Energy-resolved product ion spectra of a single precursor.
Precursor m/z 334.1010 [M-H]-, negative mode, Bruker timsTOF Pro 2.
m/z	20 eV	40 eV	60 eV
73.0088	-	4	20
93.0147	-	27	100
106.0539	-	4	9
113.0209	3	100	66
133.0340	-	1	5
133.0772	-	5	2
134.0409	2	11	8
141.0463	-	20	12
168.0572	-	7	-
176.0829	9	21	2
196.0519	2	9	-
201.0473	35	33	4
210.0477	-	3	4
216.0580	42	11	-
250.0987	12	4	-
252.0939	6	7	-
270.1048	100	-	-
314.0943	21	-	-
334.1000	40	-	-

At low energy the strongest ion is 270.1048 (C15H13FN3O-), but at high energy 93.0147 (C6H2F-) outgrows it.
- Candidate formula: C16H15F2N3O3
- Translate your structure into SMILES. O=C(O)c1cn[nH]c1C1CCCCN1C(=O)c1cccc(F)c1F
